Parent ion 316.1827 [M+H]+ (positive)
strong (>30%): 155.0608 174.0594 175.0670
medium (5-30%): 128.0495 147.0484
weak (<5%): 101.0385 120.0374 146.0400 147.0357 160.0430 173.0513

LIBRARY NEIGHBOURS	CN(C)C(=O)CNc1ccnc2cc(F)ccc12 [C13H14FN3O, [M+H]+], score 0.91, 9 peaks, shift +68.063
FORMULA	C18H22FN3O
PRECURSOR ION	C18H23FN3O+
FRAGMENTS	175.0670 C10H8FN2+; 174.0594 C10H7FN2+; 173.0513 C10H6FN2+; 155.0608 C10H7N2+; 147.0484 C9H6FN+; 146.0400 C9H5FN+; 128.0495 C9H6N+
RDBE	9
GROUPS	amide, benzene ring, pyridine, aryl fluoride
SMILES	CN(C(=O)CNc1ccnc2cc(F)ccc12)C1CCCCC1
INSTRUMENT	Bruker timsTOF Pro 2
COLLISION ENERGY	60 eV
CCS	181.4
